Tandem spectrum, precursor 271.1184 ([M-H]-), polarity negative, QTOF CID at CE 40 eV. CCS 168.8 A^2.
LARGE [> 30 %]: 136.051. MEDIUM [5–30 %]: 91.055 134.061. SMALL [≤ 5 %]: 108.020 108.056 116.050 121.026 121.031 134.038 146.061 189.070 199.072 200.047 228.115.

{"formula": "C14H16N4O2", "smiles": "CCc1[nH]ncc1NC(=O)c1cccc(C(N)=O)c1C"}
